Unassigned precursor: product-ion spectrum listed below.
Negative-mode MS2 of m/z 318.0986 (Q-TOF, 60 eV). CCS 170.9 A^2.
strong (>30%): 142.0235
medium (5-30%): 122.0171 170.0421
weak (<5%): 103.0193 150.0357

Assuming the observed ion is [M-H]-, M is 318.0986 + 1.0073 = 319.1059 Da.
Within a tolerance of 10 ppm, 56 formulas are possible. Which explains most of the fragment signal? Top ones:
C12H13F4N5O +0.8 ppm, 100%
C9H17N7O4S -1.2 ppm, 100%
C14H19F2NO3S +1.6 ppm, 100%
C15H12F3N5 +4.4 ppm, 100%
Fragment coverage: C14H19F2NO3S equals C15H12F3N5. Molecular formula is C14H19F2NO3S (+1.6 ppm, RDBE 5).
Assign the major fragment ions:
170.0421 C8H6F2NO-, loss of C6H12O2S
142.0235 C7H4F2O-, loss of C7H14NO2S
122.0171 C7H3FO-, loss of C7H15FNO2S
Fragment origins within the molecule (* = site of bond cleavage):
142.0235 *Cc1c(F)ccc(O)c1F
The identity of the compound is CC1(C)CCN(Cc2c(F)ccc(O)c2F)CCS1(=O)=O, formula C14H19F2NO3S.
